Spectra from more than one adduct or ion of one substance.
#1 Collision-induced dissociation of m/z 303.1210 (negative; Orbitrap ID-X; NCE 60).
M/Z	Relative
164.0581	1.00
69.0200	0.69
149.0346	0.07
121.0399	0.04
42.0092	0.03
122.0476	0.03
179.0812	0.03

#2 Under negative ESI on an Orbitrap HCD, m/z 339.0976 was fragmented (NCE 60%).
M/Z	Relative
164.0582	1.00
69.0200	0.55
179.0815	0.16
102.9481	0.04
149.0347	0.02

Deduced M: 304.1283 from 303.1210 as [M-H]-; 304.1282 from 339.0976 as [M+Cl]-.
Based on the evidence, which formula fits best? C13H16N6O3. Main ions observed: from the [M+Cl]- precursor, 69.0200 CHN4-. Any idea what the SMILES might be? COc1ccc(NC(C)=O)cc1NC(=O)CCn1cnnn1.
